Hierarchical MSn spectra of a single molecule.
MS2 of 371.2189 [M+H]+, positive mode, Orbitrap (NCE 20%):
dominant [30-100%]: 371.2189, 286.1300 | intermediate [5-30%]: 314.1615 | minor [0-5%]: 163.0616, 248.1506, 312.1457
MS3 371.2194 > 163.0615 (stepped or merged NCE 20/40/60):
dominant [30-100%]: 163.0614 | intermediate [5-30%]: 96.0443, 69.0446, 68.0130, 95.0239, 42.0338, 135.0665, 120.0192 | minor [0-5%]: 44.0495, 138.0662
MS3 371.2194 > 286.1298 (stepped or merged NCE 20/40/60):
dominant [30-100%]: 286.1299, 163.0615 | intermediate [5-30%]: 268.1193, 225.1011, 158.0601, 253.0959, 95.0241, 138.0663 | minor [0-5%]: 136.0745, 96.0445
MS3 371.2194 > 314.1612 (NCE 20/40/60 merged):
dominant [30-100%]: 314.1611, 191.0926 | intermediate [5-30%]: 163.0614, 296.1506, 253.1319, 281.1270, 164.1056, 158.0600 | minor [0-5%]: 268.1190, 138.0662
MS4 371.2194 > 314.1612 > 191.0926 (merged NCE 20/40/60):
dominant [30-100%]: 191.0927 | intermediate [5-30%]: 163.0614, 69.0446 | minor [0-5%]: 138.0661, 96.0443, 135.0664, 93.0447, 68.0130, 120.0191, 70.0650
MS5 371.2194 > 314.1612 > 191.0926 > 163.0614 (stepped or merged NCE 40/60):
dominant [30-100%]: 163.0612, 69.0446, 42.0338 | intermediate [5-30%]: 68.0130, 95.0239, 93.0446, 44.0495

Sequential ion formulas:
C19H27N6O2+ -(C12H20N2O)-> C7H7N4O+
C19H27N6O2+ -(C5H11N)-> C14H16N5O2+
C19H27N6O2+ -(C3H7N)-> C16H20N5O2+ -(C7H9NO)-> C9H11N4O+ -(C2H4)-> C7H7N4O+
formula	C19H26N6O2
smiles	c1cc(OC)ccc1NC(=O)c1cnc(N2CCN(C(C)C)CC2)nc1N
name	4-amino-N-(4-methoxyphenyl)-2-[4-(propan-2-yl)piperazin-1-yl]pyrimidine-5-carboxamide
